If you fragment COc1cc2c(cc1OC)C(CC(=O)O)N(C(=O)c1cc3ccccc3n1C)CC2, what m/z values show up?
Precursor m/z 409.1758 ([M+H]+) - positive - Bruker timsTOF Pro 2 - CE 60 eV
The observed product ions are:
> 30 %: [158.061 89.039 130.066]
5–30 %: [192.103]
≤ 5 %: [176.072 177.079 148.076]
